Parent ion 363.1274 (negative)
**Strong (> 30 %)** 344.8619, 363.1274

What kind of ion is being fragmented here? [M-H]-. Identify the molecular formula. C21H26Cl2O. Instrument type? Orbitrap ID-X. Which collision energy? NCE 15%.
